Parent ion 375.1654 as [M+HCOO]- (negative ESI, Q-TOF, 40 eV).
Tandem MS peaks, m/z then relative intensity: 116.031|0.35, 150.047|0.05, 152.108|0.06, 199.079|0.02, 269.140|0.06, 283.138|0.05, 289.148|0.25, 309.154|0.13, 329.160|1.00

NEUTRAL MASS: 330.1667
PRECURSOR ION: C16H22F3N4O3-
FRAGMENTS: 329.160 C15H20F3N4O-; 309.154 C15H19F2N4O-; 283.138 C13H17F2N4O-; 269.140 C15H17N4O-; 150.047 C7H5FN3-
NEUTRAL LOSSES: CH2O2 (formic acid from the adduct) to 329.160
FORMULA: C15H21F3N4O
RDBE: 6
GROUPS: amide; trifluoromethyl
SMILES: O=C(NCc1nnc2n1CCC(C(F)(F)F)C2)C1CCCCC1
